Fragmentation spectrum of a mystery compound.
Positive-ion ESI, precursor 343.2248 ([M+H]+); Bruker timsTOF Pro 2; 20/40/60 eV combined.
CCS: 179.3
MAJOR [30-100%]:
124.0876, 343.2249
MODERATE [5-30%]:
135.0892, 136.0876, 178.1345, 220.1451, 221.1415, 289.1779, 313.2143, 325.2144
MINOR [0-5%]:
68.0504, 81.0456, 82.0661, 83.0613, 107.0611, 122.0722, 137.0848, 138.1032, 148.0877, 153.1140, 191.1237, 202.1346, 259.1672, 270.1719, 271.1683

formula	C18H26N6O
smiles	Cn1c(CNC2CCOC2c2ccnn2CC2CC2)nnc1C1CC1
